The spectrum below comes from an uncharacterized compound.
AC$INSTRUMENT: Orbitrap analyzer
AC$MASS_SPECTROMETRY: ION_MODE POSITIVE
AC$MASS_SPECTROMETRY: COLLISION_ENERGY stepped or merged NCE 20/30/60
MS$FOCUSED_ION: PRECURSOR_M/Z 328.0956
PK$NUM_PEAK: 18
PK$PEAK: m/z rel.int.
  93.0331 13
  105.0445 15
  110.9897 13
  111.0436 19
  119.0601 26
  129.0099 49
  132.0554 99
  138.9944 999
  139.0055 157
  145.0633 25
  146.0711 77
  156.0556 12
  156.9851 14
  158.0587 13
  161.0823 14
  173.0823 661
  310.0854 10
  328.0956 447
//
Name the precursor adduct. [M+H]+
Formula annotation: C16H14ClN5O
Resolved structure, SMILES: c1(Cl)ccccc1C(=O)NCc1nccnc1-c1cnn(C)c1
